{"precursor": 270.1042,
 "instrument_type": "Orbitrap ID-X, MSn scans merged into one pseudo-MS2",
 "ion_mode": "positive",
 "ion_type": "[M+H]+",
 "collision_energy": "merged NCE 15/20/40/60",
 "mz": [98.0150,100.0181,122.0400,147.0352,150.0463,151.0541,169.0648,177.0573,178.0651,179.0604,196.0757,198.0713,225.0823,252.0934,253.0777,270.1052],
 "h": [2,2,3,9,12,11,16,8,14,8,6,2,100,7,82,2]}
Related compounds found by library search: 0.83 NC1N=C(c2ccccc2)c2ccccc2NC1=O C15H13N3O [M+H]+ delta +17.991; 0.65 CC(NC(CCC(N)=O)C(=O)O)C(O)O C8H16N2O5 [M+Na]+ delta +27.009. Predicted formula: C15H12FN3O. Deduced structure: NC1N=C(c2ccccc2)c2cccc(F)c2NC1=O.
